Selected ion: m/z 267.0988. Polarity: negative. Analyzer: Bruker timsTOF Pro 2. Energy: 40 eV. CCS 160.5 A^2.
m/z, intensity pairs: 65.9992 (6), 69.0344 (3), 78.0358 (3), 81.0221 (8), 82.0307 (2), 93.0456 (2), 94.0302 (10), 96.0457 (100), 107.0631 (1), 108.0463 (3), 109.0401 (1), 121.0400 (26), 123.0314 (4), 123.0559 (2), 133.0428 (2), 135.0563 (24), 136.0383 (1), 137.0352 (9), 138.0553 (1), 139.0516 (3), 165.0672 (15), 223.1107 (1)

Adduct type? [M-H]-. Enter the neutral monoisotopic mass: 268.1059. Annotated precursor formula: C12H15N2O5-. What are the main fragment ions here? 165.0672 C8H9N2O2-; 137.0352 C6H5N2O2-; 135.0563 C7H7N2O-; 121.0400 C6H5N2O-; 96.0457 C5H6NO-; 94.0302 C5H4NO-; 81.0221 C4H3NO-; 65.9992 C3NO-. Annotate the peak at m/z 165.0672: C8H9N2O2-. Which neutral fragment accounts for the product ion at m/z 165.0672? C4H6O3. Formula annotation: C12H16N2O5. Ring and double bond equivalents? 6. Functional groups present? carboxylic acid; amide; morpholine. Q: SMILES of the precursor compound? Cc1noc(C)c1C(=O)N1CCOCC1CC(=O)O. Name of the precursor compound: 2-[4-(3,5-dimethyl-1,2-oxazole-4-carbonyl)morpholin-3-yl]acetic acid.
